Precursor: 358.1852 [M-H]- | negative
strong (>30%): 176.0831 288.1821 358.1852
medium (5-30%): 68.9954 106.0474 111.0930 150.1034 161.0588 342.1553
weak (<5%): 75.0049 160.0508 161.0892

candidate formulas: C16H24F3N5O (-2.3 ppm), C13H25F4N5O2 (-5.5 ppm), C12H29N3O9 (+5.8 ppm), C13H26ClN9O (-6.7 ppm); 45 CHNOPSFCl formulas within 10 ppm
formula: C16H24F3N5O
fragments: 288.1821 C15H22N5O-; 176.0831 C9H10N3O-; 150.1034 C8H12N3-
smiles: CC(N1CCN(C(=O)Nc2cnc(C(C)(C)C)nc2)CC1)C(F)(F)F
name: N-(2-tert-butylpyrimidin-5-yl)-4-(1,1,1-trifluoropropan-2-yl)piperazine-1-carboxamide
instrument: Bruker timsTOF Pro 2
collision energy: 40 eV
ccs: 203.4
